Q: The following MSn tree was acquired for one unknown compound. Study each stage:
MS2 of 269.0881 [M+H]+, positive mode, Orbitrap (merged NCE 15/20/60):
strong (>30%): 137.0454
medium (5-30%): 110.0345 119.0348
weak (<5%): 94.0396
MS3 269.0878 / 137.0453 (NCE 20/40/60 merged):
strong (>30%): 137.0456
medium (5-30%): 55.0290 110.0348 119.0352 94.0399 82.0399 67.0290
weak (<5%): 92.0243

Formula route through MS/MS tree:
C10H13N4O5+, minus C5H8O4 gives C5H5N4O+
- What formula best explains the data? C10H12N4O5
- Which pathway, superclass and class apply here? Carbohydrates > Nucleosides
- Resolved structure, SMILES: O=c1nc[nH]c2c1ncn2C1OC(CO)C(O)C1O
- Give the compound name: inosine
- Taxonomic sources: Homo sapiens, Fritillaria thunbergii, Escherichia coli, Caenorhabditis elegans and others
